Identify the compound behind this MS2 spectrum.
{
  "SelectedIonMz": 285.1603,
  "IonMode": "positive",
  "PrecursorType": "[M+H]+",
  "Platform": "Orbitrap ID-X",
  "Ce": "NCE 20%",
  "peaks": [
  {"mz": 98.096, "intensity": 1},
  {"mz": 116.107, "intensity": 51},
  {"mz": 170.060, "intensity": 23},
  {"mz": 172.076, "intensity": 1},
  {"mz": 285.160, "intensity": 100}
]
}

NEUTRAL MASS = 284.1525
PRECURSOR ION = C17H21N2O2+
FRAGMENTS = 170.060 C11H8NO+; 116.107 C6H14NO+
FORMULA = C17H20N2O2
RDBE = 9
GROUPS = amide, alcohol, benzene ring, pyridine, piperidine
SMILES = Cc1c(C(=O)N2CCCCC2CO)cnc2ccccc12
